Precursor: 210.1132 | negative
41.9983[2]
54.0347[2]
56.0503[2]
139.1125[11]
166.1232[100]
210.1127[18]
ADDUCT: [M-H]-
FORMULA: C11H17NO3
PRECURSOR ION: C11H16NO3-
FRAGMENTS: 166.1232 C10H16NO-; 139.1125 C9H15O-
NEUTRAL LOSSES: CO2 (carbon dioxide) to 166.1232
RDBE: 4
GROUPS: carboxylic acid, amide
SMILES: O=C(O)C1CN(C(=O)C2CCCCC2)C1
NAME: 1-cyclohexanecarbonylazetidine-3-carboxylic acid
INSTRUMENT: Orbitrap ID-X, MSn scans merged into one pseudo-MS2
COLLISION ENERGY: stepped or merged NCE 20/30/40/60
